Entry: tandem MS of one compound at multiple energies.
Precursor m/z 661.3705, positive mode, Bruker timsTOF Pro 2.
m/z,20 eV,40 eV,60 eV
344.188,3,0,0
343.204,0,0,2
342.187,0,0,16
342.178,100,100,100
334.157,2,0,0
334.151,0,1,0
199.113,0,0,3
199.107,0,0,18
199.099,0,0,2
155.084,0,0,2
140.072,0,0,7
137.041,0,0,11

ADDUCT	[2M+Na]+
FRAGMENTS	342.178 C17H25N3NaO3+
FORMULA	C17H25N3O3
SMILES	Cn1cc(C(=O)NC2CC(O)C23CCOCC3)c(C2CCC2)n1
